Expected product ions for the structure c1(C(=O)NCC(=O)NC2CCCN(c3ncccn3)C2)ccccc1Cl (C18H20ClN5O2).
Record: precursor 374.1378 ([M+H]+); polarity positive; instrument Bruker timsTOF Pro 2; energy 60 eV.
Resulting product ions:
75.0231=7 <C6H3+>
79.0289=10 <C4H3N2+>
81.0444=2 <C4H5N2+>
96.0563=5 <C4H6N3+>
106.0405=5 <C5H4N3+>
107.0608=3 <C6H7N2+>
108.0561=36 <C5H6N3+>
111.0001=47 <C6H4Cl+>
120.0564=4 <C6H6N3+>
133.0639=3
134.0719=70 <C7H8N3+>
138.9951=100 <C7H4ClO+>
160.0876=4 <C9H10N3+>
162.1033=44 <C9H12N3+>
CCS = 178.3
